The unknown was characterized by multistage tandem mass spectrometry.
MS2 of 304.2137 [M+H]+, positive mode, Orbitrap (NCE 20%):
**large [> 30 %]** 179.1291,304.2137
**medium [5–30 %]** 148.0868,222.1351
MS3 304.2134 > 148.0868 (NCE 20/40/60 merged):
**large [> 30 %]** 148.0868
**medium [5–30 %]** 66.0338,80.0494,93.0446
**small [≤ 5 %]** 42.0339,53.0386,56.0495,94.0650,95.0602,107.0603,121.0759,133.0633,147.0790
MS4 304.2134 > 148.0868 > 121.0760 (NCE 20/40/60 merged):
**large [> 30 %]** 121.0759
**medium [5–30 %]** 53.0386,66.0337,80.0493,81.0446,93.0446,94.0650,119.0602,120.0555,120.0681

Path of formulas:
C16H26N5O+ -(C8H16N2O)-> C8H10N3+ -(CHN)-> C7H9N2+
{"formula": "C16H25N5O", "smiles": "Cc1ccc(N2CC(N(C)C(=O)NC3CCCCC3)C2)nn1"}
